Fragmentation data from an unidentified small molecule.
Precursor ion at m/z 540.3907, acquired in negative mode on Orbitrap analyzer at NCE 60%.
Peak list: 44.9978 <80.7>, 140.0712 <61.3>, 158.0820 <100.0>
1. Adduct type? [M+HCOO]-
2. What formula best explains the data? C29H53NO5
3. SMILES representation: CCCCCCCCCCCC(CC1OC(=O)C1CCCCCC)OC(=O)C(CC(C)C)NC=O
4. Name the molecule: orlistat
